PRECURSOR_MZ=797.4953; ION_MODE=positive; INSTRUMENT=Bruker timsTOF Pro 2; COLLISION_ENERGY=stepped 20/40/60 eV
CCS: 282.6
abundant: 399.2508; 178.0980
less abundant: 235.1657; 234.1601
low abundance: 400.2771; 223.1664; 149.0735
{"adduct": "[2M+H]+", "formula": "C21H30N6O2", "smiles": "N(CC1CC(=O)N(C(C)(C)C)C1c1cnn(C)c1)C(=O)NC(C)c1cccnc1"}
